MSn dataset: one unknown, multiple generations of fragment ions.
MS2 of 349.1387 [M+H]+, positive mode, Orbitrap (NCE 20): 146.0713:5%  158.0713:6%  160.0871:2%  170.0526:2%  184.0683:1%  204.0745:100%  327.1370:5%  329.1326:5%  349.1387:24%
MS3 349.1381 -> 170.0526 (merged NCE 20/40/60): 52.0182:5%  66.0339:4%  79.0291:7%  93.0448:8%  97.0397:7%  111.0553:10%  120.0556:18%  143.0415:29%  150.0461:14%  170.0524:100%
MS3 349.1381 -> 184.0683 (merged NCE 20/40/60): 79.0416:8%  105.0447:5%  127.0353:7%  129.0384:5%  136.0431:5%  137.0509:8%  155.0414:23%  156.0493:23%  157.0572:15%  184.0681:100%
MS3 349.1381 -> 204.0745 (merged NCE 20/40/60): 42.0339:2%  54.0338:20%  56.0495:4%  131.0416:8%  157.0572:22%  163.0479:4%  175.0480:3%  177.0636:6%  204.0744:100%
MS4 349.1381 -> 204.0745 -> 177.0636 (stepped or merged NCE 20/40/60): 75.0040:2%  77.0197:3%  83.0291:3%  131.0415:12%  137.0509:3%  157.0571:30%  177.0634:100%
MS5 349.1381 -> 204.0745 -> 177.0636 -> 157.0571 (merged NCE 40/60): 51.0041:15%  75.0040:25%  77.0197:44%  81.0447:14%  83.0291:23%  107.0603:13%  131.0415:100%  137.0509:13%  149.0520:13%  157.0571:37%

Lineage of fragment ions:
C16H16F3N6+ -(C9H10FN3)-> C7H6F2N3+
C16H16F3N6+ -(C8H8FN3)-> C8H8F2N3+
C16H16F3N6+ -(C8H7N3)-> C8H9F3N3+ -(CHN)-> C7H8F3N2+ -(FH)-> C7H7F2N2+
Molecular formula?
C16H15F3N6
Structure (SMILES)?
FC(F)(F)c1cc2n(n1)CCN(Cc1nncn1-c1ccccc1)C2
